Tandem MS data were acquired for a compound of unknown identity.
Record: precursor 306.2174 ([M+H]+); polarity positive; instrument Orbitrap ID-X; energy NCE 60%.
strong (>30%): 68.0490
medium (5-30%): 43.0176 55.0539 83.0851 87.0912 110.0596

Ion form [M+H]+; neutral M computed as 306.2174 - 1.0073 = 305.2101.
My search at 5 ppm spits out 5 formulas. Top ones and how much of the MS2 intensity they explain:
C17H27N3O2 -0.7 ppm, 100%
C12H28ClN7 +2.1 ppm, 82%
C10H24FN9O +4.4 ppm, 100%
C14H28FN3O3 -4.4 ppm, 86%
Rather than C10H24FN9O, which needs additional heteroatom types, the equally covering C17H27N3O2 is selected (-0.7 ppm, RDBE 6).
The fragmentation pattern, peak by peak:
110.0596 C6H8NO+, loss of C11H20N2O
87.0912 C4H11N2+, loss of C13H17NO2
83.0851 C6H11+, loss of C11H17N3O2
68.0490 C4H6N+, loss of C13H22N2O2
55.0539 C4H7+, loss of C13H21N3O2
43.0176 C2H3O+, loss of C15H25N3O
Putative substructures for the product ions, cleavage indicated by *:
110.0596 *Cc1c(C)noc1C
87.0912 *N1CCN(*)CC1
83.0851 *C1CCCCC1
This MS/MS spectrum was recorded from Cc1noc(C)c1CN1CCN(C(=O)C2CCCCC2)CC1, which has the formula C17H27N3O2.
